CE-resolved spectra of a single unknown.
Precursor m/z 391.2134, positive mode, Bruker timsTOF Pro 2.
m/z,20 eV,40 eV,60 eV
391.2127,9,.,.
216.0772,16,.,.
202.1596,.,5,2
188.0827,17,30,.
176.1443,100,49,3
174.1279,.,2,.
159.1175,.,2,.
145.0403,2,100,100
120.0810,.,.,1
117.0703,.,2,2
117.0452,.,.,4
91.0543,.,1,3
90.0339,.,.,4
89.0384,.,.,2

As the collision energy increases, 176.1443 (C12H18N+) gives way to 145.0403 (C8H5N2O+) as the dominant ion.
ADDUCT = [M+H]+
FORMULA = C23H26N4O2
SMILES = c1ccccc1C1CN(C(=O)C(C)NC(=O)c2[nH]nc3ccccc23)CC1(C)C
NAME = N-[1-(3,3-dimethyl-4-phenylpyrrolidin-1-yl)-1-oxopropan-2-yl]-2H-indazole-3-carboxamide
